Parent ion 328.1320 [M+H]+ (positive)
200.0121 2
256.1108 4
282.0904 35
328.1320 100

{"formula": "C14H21N3O4S", "fragments": "282.0904 C12H16N3O3S+, 256.1108 C11H18N3O2S+", "smiles": "CCOC(=O)NS(=O)(=O)c1cnccc1NC1CCCCC1", "instrument": "Orbitrap ID-X", "collision_energy": "NCE 20%"}
